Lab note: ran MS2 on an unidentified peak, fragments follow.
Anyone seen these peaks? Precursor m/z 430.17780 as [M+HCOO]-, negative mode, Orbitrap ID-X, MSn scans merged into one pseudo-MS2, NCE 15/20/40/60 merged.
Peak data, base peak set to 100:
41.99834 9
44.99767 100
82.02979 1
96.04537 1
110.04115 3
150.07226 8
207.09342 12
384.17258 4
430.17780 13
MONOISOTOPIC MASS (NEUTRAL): 385.1802
Assign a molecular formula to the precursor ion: C22H25FN3O5-
Label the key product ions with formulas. 384.17258 C21H23FN3O3-; 207.09342 C11H12FN2O-; 150.07226 C9H9FN-; 41.99834 CNO-
What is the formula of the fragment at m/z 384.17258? C21H23FN3O3-
What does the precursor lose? CH2O2 (formic acid from the adduct) to 384.17258
Substructure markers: 41.99834 = cyanate
Which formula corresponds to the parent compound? C21H24FN3O3
How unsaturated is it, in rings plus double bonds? 11
Which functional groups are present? lactam; methoxy; urea; benzene ring; aryl fluoride
What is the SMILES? COc1ccc(CCNC(=O)NCC2CC(=O)N(c3ccc(F)cc3)C2)cc1
